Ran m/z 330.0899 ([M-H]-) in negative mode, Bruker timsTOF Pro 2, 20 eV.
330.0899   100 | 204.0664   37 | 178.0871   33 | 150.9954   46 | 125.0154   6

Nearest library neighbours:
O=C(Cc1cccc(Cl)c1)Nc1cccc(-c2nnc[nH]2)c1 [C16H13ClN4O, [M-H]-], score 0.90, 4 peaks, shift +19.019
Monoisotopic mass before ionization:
331.0975
Formulas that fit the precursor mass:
C18H18ClNO3 (-1.0 ppm), C7H13F4N9S (+6.3 ppm), C10H19ClFN3O6 (+7.7 ppm); 69 CHNOPSFCl formulas within 10 ppm
Molecular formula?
C18H18ClNO3
Annotate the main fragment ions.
204.0664 C11H10NO3-, 178.0871 C10H12NO2-, 150.9954 C8H4ClO-, 125.0154 C7H6Cl-
DBE:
10
Structure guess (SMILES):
CC(Cc1ccc(NC(=O)Cc2ccc(Cl)cc2)cc1)C(=O)O
